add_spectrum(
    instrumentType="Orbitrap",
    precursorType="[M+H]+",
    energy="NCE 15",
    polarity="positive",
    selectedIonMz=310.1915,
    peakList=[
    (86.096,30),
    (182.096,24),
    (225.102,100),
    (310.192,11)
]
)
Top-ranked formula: C19H23N3O
Assign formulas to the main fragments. 225.102 C14H13N2O+; 182.096 C13H12N+; 86.096 C5H12N+
Write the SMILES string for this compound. O=C(NC(Cc1ccccn1)c1ccccc1)N1CCCCC1
